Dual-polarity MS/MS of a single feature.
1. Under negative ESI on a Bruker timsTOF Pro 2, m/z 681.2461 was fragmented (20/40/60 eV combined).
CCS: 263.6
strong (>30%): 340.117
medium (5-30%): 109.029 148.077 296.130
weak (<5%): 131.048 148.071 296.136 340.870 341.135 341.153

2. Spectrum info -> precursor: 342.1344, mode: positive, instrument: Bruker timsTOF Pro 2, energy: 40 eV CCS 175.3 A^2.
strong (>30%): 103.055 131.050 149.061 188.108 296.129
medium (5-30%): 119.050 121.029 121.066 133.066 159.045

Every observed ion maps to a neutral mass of 341.1267 from 681.2461 as [2M-H]-; 341.1271 from 342.1344 as [M+H]+.
1. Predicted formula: C19H19NO5
2. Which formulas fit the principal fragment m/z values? from the [2M-H]- precursor, 340.117 C19H18NO5-; 296.130 C18H18NO3-; 148.077 C9H10NO-; 109.029 C6H5O2-
3. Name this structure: 2-(2-{[(2,3-dihydro-1,4-benzodioxin-2-yl)methyl]carbamoyl}ethyl)benzoic acid
4. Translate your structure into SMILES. O1c2ccccc2OCC1CNC(=O)CCc1ccccc1C(=O)O
